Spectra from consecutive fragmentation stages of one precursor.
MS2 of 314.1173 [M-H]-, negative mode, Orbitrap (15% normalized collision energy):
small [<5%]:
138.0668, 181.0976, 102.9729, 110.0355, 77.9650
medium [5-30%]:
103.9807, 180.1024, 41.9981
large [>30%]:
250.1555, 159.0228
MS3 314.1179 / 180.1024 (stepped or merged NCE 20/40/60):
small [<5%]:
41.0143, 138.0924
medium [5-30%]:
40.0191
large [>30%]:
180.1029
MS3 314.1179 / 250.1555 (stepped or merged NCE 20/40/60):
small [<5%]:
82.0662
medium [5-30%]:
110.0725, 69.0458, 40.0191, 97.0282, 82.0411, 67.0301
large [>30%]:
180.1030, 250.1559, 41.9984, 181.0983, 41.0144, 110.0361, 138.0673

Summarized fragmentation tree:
C13H20N3O4S-, minus C3H6N2O2S gives C10H14NO2-
{"formula": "C13H21N3O4S", "smiles": "CC1CCC(O)(c2nc(CS(=O)(=O)NC3CC3)no2)CC1"}
